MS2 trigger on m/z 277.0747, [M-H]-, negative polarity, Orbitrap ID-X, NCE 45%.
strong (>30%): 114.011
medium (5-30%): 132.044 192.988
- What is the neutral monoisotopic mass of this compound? 278.0822
- Formulas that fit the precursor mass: C14H15ClN2O2 (-0.8 ppm), C11H18O6S (-1.6 ppm), C12H11FN4O3 (+1.6 ppm), C10H16FN2O4P (-4.3 ppm), C11H16ClFN2O3 (-4.9 ppm); 20 CHNOPSFCl formulas within 5 ppm
- Provide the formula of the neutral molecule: C14H15ClN2O2
- Structure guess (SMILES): C(O)Cc1ccc(NC(=O)c2cc(Cl)cn2C)cc1
